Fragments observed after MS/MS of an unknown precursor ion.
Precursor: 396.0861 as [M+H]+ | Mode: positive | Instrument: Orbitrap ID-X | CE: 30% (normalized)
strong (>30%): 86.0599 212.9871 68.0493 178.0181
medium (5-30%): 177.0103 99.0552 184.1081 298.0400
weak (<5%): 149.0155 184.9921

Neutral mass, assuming [M+H]+: 396.0861 - 1.0073 = 395.0788 Da.
Mass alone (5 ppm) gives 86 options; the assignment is C18H19Cl2N3O3, error -3.9 ppm, RDBE 10.
Interpreting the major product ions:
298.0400 C14H14Cl2NO2+, loss of C4H6N2O
212.9871 C10H7Cl2O+, loss of C8H13N3O2
184.1081 C8H14N3O2+, loss of C10H6Cl2O
177.0103 C10H6ClO+, loss of C8H14ClN3O2
99.0552 C4H7N2O+, loss of C14H13Cl2NO2
86.0599 C4H8NO+, loss of C14H12Cl2N2O2
68.0493 C4H6N+, loss of C14H14Cl2N2O3
Structural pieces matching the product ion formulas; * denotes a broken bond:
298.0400 *C1CC(O)CN1C(=O)C1CC1c1ccc(Cl)cc1Cl
212.9871 *C(=O)C1CC1c1ccc(Cl)cc1Cl
184.1081 *N1CC(O)CC1c1nnc(CC)o1
99.0552 *c1nnc(CC)o1
Spectrum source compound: CCc1nnc(C2CC(O)CN2C(=O)C2CC2c2ccc(Cl)cc2Cl)o1, C18H19Cl2N3O3.
